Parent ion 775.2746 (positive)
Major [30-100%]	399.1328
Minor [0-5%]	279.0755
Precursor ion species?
[2M+Na]+
Mass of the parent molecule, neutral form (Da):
376.1423
What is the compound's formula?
C22H20N2O4
Proposed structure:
O=C(NC1CCCc2occc21)c1occc1CN1C(=O)Cc2ccccc21
Instrument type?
Bruker timsTOF Pro 2
Collision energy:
40 eV
CCS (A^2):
270.5
